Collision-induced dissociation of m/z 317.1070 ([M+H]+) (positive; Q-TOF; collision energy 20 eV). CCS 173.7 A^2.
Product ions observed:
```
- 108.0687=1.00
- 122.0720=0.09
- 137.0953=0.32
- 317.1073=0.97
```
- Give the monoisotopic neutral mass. 316.0994
- Possible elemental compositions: C7H18ClFN8OS (+0.1 ppm), C23H12N2 (-1.0 ppm), C15H16N4O2S (+1.0 ppm), C9H21ClN4O4S (+8.0 ppm); 60 CHNOPSFCl formulas within 10 ppm
- Which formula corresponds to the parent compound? C15H16N4O2S
- The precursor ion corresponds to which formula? C15H17N4O2S+
- What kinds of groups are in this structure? nitrile; sulfonamide; benzene ring; pyridine
- Structural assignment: Cc1cc(C#N)ccc1S(=O)(=O)Nc1cnccc1N(C)C
